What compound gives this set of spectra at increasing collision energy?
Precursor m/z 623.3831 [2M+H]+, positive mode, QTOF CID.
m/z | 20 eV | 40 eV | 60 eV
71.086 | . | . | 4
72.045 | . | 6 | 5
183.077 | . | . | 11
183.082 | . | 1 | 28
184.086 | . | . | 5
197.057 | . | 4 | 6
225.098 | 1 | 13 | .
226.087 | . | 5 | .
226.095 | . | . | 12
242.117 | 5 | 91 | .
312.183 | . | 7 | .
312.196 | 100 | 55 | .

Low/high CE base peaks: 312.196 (C20H26NO2+) / 183.082 (C13H11O+).
- Major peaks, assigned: 312.196 C20H26NO2+, 242.117 C15H16NO2+, 183.082 C13H11O+
- Candidate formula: C20H25NO2
- Enter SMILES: C(COc1ccccc1-c1ccccc1)C(=O)NC(C)(C)CC
